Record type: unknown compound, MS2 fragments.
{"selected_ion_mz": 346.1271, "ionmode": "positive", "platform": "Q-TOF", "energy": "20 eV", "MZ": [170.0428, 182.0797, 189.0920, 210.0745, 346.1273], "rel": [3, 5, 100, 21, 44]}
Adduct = [M+H]+
Neutral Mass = 345.1188
Fragments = 210.0745 C8H11F3NO2+, 182.0797 C7H11F3NO+
Formula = C16H18F3NO4
Smiles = O=C(COCC(F)(F)F)N1CCCC1c1ccc2c(c1)OCCO2
